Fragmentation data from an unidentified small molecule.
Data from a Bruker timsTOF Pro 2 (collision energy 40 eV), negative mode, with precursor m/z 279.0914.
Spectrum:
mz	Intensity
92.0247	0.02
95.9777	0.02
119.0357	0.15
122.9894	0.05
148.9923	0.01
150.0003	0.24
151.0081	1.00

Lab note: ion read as [M-H]-, so M = 279.0914 + 1.0073 = 280.0987 Da.
Accurate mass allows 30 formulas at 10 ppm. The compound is C12H16N4O2S (-2.6 ppm, 7 rings plus double bonds).
Reading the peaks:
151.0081 C5H3N4S-, loss of C7H12O2
119.0357 C5H3N4-, loss of C7H12O2S
Putative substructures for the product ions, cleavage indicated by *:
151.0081 *Sc1nc2ncncc2[nH]1
119.0357 *c1nc2ncncc2[nH]1
Our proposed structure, CCOC(=O)CCC(C)Sc1nc2ncncc2[nH]1, matches the formula C12H16N4O2S.
